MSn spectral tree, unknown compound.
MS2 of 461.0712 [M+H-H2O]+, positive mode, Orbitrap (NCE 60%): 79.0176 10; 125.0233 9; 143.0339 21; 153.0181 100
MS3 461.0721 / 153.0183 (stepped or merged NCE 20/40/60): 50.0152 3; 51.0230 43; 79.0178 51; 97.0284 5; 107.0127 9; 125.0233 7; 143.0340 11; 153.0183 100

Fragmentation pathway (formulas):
C21H17O12+, minus C14H12O8 gives C7H5O4+
Molecular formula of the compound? C21H18O13. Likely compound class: Benzoic acids and derivatives. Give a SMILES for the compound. O=C(O)C1=CC(OC(=O)c2cc(O)c(O)c(O)c2)C(O)C(OC(=O)c2cc(O)c(O)c(O)c2)C1. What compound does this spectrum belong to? 3,5-Di-O-galloylshikimic acid. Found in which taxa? Castanopsis sieboldii, Castanopsis cuspidata.
